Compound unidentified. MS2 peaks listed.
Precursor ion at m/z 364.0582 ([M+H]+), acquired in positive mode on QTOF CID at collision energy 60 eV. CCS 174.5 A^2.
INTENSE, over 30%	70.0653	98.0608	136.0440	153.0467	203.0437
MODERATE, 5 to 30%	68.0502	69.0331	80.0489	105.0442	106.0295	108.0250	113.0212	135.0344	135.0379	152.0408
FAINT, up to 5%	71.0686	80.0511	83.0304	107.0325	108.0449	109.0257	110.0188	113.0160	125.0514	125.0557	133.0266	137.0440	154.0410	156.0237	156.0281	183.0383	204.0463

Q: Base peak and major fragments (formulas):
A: 203.0437 C8H6F3N2O+, 136.0440 C4H10NO2S+, 135.0344 C7H4FN2+, 70.0653 C4H8N+, 68.0502 C4H6N+
Q: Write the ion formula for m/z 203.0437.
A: C8H6F3N2O+
Q: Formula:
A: C13H12F3N3O4S
Q: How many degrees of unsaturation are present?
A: 8
Q: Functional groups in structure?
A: sulfonamide; benzene ring; aryl fluoride
Q: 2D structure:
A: CN1CCC(c2nc(-c3cc(OC(F)F)ccc3F)no2)S1(=O)=O
